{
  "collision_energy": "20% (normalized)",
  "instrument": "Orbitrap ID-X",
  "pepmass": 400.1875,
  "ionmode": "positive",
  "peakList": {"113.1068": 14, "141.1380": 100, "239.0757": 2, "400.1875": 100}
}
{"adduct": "[M+H]+", "formula": "C22H29N3S2", "class": "Benzothiazines / Phenothiazines", "smiles": "CCSc1ccc2c(c1)N(CCCN1CCN(C)CC1)c1ccccc1S2", "name": "thiethylperazine"}
